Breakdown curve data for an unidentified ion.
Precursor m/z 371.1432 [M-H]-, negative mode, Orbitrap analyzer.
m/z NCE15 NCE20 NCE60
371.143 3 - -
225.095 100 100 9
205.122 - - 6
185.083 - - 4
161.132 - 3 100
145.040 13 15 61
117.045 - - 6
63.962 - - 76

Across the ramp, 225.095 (C12H17O2S-) is the base peak at the low end and 161.132 (C12H17-) at the high end.
Peak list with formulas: 225.095 C12H17O2S-; 161.132 C12H17-; 145.040 C8H5N2O-; 63.962 O2S-
Provide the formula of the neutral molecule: C20H24N2O3S
Structure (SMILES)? Cc1cc(C(C)(C)C)cc(C)c1S(=O)(=O)N1CC(=O)Nc2ccccc21
